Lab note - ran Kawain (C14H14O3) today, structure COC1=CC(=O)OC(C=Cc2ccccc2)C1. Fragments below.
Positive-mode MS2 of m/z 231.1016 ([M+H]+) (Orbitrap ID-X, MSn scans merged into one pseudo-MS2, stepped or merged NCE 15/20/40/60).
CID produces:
115.0542 999 C9H7+
185.0962 562 C13H13O+
152.0620 530 C12H8+
128.0619 283 C10H8+
153.0699 277 C12H9+
155.0855 269 C12H11+
181.0650 227 C13H9O+
213.0912 204 C14H13O2+
